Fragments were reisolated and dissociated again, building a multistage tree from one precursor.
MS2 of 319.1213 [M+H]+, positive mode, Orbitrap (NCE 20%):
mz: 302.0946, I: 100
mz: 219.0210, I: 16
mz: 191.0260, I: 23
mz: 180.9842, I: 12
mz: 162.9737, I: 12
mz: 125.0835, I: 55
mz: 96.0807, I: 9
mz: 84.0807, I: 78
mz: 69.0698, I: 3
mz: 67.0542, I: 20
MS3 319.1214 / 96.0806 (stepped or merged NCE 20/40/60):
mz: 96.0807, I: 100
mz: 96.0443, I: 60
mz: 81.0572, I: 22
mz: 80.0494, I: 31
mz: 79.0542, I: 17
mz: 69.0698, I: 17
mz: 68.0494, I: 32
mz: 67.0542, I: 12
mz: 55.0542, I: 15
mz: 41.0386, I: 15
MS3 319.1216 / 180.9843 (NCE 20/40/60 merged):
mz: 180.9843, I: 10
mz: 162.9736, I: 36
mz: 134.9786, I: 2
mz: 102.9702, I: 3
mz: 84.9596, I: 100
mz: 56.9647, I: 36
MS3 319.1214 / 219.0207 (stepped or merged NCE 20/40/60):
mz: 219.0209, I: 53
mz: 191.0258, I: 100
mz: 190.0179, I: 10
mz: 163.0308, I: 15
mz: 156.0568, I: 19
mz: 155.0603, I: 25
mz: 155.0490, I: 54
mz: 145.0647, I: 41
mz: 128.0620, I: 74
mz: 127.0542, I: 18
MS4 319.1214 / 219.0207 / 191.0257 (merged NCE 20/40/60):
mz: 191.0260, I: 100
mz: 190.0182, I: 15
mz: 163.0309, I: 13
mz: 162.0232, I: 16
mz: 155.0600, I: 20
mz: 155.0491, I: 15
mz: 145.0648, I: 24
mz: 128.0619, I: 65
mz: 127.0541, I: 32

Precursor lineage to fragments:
C17H20ClN2O2+, minus C11H10ClNO2 gives C6H10N+
C17H20ClN2O2+, minus C5H18N2O2 gives C12H2Cl+
C17H20ClN2O2+, minus C5H12N2 gives C12H8ClO2+, minus CO gives C11H8ClO+
Empirical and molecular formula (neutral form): C17H19ClN2O2
Propose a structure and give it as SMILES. NC(CNC(=O)COc1ccc(Cl)c2ccccc12)C1CC1
